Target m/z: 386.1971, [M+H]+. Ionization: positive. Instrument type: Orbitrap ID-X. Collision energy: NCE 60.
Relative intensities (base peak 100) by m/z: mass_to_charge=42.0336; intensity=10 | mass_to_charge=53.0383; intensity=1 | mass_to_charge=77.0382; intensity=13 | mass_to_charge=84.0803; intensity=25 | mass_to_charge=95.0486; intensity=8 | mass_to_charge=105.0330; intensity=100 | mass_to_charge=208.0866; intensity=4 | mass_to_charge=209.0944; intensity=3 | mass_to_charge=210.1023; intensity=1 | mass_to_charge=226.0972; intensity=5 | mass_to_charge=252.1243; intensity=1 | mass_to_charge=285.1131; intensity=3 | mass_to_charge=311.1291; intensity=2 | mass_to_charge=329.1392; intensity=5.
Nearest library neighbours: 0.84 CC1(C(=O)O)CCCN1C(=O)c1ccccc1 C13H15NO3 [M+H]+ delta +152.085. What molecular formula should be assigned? C23H23N5O. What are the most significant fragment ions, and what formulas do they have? 329.1392 C20H17N4O+, 84.0803 C5H10N+, 77.0382 C6H5+, 42.0336 C2H4N+. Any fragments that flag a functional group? 77.0382 = phenyl. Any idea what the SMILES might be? c1ccccc1-c1nc(-c2cc3cc(C)ccc3nc2N2CCN(C)CC2)no1.
